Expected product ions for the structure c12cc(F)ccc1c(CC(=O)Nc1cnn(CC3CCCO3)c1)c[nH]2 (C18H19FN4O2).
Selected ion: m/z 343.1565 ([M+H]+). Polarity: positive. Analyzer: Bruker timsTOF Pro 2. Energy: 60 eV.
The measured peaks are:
67.0546 ; intensité 0.02
84.0562 ; intensité 0.02
101.0391 ; intensité 0.07
110.0352 ; intensité 0.05
121.0451 ; intensité 0.03
122.0356 ; intensité 0.05
128.0498 ; intensité 0.10
135.0482 ; intensité 0.05
146.0402 ; intensité 0.04
148.0558 ; intensité 1.00
CCS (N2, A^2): 188.0
